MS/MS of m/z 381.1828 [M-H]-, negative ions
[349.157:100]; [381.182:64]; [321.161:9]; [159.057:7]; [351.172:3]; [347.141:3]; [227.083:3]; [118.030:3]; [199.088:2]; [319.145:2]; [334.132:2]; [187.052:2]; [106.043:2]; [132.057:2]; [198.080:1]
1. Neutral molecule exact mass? 382.1893
2. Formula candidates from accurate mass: C14H28ClFN6O3 (+1.4 ppm), C22H26N2O4 (+2.1 ppm), C16H28F2N2O6 (-3.8 ppm), C16H27N6O3P (+4.8 ppm), C20H25F3N2O2 (+8.5 ppm); 72 CHNOPSFCl formulas within 10 ppm
3. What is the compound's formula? C22H26N2O4
4. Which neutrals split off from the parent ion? CH2O (formaldehyde) to 351.172; CH4O (methanol) to 349.157
5. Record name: methyl N-(3-{4-[(4-methoxyphenyl)methyl]piperidine-1-carbonyl}phenyl)carbamate
6. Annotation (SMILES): COC(=O)Nc1cccc(C(=O)N2CCC(Cc3ccc(OC)cc3)CC2)c1
7. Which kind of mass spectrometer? Bruker timsTOF Pro 2
8. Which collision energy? 20/40/60 eV combined
9. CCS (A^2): 197.1
